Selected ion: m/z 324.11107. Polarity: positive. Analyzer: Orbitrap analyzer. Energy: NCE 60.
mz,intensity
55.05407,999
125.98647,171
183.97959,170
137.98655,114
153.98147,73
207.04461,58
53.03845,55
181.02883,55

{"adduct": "[M+H]+", "formula": "C15H18ClN3O3", "smiles": "O=C(c1ccc([N+](=O)[O-])cc1Cl)N1CCN(CC2CC2)CC1"}
